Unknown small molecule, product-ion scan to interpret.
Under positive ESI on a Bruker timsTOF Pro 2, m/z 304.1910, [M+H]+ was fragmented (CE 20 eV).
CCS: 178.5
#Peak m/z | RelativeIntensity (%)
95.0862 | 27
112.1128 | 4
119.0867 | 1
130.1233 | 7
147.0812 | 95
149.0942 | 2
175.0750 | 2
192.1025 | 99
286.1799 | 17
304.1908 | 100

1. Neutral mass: 303.1834
2. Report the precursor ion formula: C18H26NO3+
3. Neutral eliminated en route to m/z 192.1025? C7H12O
4. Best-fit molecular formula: C18H25NO3
5. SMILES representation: Cc1cc2c(cc1C)OC(C(=O)NC1CCC(CO)CC1)C2
